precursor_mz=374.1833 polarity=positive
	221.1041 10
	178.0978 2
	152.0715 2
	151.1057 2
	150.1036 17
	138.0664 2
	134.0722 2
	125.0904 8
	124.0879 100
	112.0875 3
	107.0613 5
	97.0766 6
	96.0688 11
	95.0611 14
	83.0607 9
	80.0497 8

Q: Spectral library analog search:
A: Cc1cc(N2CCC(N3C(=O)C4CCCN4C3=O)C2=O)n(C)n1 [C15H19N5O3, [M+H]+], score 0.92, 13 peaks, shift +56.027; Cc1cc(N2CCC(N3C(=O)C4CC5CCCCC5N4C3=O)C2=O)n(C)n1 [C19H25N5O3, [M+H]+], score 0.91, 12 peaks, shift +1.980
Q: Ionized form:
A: [M+H]+
Q: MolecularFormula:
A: C18H23N5O4
Q: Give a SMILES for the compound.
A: COc1ccc(NC(=O)NC2CCN(c3cc(C)nn3C)C2=O)cc1OC
Q: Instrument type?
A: Bruker timsTOF Pro 2
Q: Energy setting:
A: 60 eV
Q: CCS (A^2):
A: 198.7
